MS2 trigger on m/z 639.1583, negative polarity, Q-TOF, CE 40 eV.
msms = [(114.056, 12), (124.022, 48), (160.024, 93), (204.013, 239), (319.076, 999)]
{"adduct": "[2M-H]-", "formula": "C15H16N2O4S", "fragments": "319.076 C15H15N2O4S-; 204.013 C10H6NO2S-; 160.024 C9H6NS-; 124.022 C6H6NS-", "smiles": "O=C(O)C1CCN(C(=O)CC2Sc3ccccc3NC2=O)C1"}
